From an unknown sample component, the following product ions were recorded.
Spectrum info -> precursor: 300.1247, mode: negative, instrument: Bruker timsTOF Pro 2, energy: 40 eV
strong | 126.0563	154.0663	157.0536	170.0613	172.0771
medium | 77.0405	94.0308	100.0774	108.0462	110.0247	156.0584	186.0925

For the [M-H]- case the neutral comes to 300.1247 + 1.0073 = 301.1320 Da.
10 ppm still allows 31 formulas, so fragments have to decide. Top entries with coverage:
C17H19NO4 +1.9 ppm, 100%
C15H16FN5O -6.3 ppm, 100%
C10H16FN7O3 +7.0 ppm, 100%
Fragment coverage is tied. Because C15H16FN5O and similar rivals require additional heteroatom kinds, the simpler C17H19NO4 is chosen (+1.9 ppm; RDBE 9).
Interpreting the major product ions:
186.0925 C12H12NO-, loss of C5H6O3
172.0771 C11H10NO-, loss of C6H8O3
170.0613 C11H8NO-, loss of C6H10O3
156.0584 C11H8O-, loss of C6H10NO3
154.0663 C11H8N-, loss of C6H10O4
126.0563 C6H8NO2-, loss of C11H10O2
110.0247 C5H4NO2-, loss of C12H14O2
100.0774 C5H10NO-, loss of C12H8O3
94.0308 C5H4NO-, loss of C12H14O3
Cleaved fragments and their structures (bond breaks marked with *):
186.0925 *C(NC(=O)CC(*)(C)C)c1ccccc1
172.0771 *NC(c1ccccc1)c1ccco1
170.0613 *NC(c1ccccc1)c1ccco1
156.0584 *C(c1ccccc1)c1ccco1
The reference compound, CC(C)(CC(=O)NC(c1ccccc1)c1ccco1)C(=O)O, has the formula C17H19NO4.
